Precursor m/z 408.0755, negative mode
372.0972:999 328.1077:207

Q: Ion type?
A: [M+Cl]-
Q: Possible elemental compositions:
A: C21H15N3O4 (-0.4 ppm), C14H15N9O2S (-2.3 ppm), C9H18F3N9S2 (-4.7 ppm); 64 CHNOPSFCl formulas within 5 ppm
Q: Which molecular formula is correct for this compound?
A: C21H15N3O4
Q: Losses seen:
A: ClH (hydrogen chloride) to 372.0972
Q: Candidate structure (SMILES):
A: O=C(O)c1ccc(-n2nc(-c3ccccc3O)nc2-c2ccccc2O)cc1
Q: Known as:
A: Deferasirox
Q: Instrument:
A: Orbitrap ID-X
Q: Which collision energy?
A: NCE 20
